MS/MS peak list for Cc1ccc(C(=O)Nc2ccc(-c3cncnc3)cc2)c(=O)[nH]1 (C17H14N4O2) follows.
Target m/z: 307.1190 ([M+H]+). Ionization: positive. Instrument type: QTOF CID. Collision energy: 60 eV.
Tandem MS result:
91.0556 ... 0.12; 117.0570 ... 0.11; 118.0656 ... 0.59; 128.0507 ... 0.27; 131.0622 ... 0.07; 132.0683 ... 0.26; 145.0764 ... 0.25; 172.0876 ... 1.00
CCS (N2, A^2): 181.0
